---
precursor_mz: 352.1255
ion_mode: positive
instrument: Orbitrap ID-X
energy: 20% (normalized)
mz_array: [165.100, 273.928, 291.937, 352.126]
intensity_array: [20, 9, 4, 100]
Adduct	[M+Na]+
Fragments	165.100 C7H14N2NaO+
Formula	C15H18F3N3O2
Groups	amide, pyridine, pyrrolidine, trifluoromethyl
Smiles	CN(C)C(=O)C1CCCN1C(=O)Cc1cccc(C(F)(F)F)n1
